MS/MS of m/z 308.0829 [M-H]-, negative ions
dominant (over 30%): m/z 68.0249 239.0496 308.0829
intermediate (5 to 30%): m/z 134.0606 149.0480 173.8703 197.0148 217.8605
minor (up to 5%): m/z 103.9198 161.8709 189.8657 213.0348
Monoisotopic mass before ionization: 309.0896. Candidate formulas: C12H12F5N3O (+0.4 ppm), C13H21Cl2NO3 (+1.1 ppm), C12H15N5O3S (+2.0 ppm), C17H12FN3O2 (-3.8 ppm), C8H14F2N7O2P (-4.2 ppm); 26 CHNOPSFCl formulas within 5 ppm. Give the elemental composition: C12H15N5O3S. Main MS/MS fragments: 239.0496 C10H11N2O3S-, 134.0606 C8H8NO-, 68.0249 C2H2N3-. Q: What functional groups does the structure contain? amide; sulfonamide; benzene ring. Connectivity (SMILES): CC(=O)Nc1ccc(S(=O)(=O)NCCn2cncn2)cc1. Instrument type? Orbitrap ID-X. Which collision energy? NCE 30%.
